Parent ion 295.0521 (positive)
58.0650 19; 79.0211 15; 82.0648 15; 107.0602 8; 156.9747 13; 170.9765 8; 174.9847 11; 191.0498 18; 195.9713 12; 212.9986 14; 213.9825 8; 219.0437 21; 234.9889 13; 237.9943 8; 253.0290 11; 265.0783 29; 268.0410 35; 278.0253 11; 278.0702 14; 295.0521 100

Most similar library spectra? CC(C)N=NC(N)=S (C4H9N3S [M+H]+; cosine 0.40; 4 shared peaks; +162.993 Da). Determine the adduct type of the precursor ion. [M+H]+. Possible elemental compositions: C13H12Cl2N4 (+3.1 ppm), C12H6N8S (+4.1 ppm), C8H11F5N2O2S (-4.5 ppm); 32 CHNOPSFCl formulas within 5 ppm. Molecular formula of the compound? C13H12Cl2N4. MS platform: Orbitrap ID-X. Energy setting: NCE 45.
